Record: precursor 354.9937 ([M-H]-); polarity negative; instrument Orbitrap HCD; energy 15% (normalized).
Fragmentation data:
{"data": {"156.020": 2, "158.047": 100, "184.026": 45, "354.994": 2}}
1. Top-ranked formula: C14H9BrN6O
2. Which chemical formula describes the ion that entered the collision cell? C14H8BrN6O-
3. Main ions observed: 184.026 C8H2N5O-; 158.047 C7H4N5-
4. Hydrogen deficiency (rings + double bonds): 13
5. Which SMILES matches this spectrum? N#Cc1ccc(NC(=O)Nc2ccccc2Br)c2n[nH]nc12
